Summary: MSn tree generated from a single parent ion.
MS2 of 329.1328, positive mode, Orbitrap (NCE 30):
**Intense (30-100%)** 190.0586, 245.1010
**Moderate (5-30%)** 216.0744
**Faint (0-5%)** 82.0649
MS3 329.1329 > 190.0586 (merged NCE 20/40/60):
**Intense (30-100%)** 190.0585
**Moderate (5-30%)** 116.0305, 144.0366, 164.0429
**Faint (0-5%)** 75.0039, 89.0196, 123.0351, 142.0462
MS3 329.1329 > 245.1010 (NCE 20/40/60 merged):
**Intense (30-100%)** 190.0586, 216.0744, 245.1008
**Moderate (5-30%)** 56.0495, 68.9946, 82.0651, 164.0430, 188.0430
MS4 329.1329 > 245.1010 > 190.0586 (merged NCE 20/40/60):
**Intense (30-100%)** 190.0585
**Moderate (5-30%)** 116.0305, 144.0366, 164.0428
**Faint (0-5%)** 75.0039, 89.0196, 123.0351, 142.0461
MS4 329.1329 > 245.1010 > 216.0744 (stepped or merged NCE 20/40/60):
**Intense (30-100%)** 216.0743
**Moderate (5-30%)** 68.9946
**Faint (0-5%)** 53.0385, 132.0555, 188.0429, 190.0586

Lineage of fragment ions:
C13H16F3N6O+ -(C6H9N3O)-> C7H7F3N3+
C13H16F3N6O+ -(C3H4N2O)-> C10H12F3N4+ -(C3H5N)-> C7H7F3N3+
C13H16F3N6O+ -(C3H4N2O)-> C10H12F3N4+ -(CH3N)-> C9H9F3N3+
{"adduct": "[M+H]+", "formula": "C13H15F3N6O", "smiles": "Cc1nnc(CN2CCN(c3ccc(C(F)(F)F)nn3)CC2)o1"}
